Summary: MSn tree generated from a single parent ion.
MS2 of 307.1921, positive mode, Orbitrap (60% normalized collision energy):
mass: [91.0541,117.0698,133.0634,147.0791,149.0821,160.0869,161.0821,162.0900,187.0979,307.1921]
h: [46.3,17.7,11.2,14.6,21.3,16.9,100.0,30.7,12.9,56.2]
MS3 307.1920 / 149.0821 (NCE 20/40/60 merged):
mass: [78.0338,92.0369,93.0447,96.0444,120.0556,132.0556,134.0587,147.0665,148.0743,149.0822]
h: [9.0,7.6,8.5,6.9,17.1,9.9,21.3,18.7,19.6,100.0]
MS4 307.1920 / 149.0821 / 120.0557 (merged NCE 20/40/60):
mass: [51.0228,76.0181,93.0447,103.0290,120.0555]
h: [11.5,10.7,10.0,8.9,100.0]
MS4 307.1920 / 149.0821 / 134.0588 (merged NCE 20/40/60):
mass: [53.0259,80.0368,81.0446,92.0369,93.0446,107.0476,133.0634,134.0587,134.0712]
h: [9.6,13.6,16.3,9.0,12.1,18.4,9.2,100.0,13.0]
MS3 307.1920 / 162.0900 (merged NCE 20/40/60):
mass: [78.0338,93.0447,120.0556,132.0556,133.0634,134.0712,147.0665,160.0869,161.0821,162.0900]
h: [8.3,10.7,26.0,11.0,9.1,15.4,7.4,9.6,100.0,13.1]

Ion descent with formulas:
C19H23N4+, minus C12H14 gives C7H9N4+, minus CH3N gives C6H6N3+
C19H23N4+, minus C12H14 gives C7H9N4+, minus CH3 gives C6H6N4+
C19H23N4+, minus C11H13 gives C8H10N4+
{"adduct": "[M+H]+", "formula": "C19H22N4", "smiles": "c1cccc(CC2CCN(c3nc4cccnc4n3C)CC2)c1", "name": "4-benzyl-1-{3-methyl-3H-imidazo[4,5-b]pyridin-2-yl}piperidine"}
